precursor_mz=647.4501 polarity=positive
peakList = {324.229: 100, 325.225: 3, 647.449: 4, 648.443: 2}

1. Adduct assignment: [2M+H]+
2. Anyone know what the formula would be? C17H29N3O3
3. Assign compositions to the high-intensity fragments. 324.229 C17H30N3O3+
4. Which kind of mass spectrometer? Bruker timsTOF Pro 2
5. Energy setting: 20 eV
6. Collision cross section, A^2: 256.6
